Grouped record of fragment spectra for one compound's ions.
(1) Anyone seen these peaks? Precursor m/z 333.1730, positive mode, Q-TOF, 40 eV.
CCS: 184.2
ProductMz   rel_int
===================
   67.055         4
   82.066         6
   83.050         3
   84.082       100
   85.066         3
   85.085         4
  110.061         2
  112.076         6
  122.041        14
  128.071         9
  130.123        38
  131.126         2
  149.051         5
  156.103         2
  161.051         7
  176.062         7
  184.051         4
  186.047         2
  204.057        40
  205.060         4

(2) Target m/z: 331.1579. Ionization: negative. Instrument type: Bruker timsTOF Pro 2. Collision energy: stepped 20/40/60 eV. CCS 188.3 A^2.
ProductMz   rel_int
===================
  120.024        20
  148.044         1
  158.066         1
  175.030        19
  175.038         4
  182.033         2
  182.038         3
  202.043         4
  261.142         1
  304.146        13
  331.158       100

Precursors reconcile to 332.1657 from 333.1730 as [M+H]+; 332.1652 from 331.1579 as [M-H]-.
{"formula": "C17H21FN4O2", "fragments": "from the [M+H]+ precursor, 204.057 C10H7FN3O+, 176.062 C9H7FN3+, 130.123 C7H16NO+, 128.071 C6H10NO2+, 84.082 C5H10N+", "smiles": "CCOCC1CCN(C(=O)Nc2cnn(-c3ccccc3F)c2)C1"}
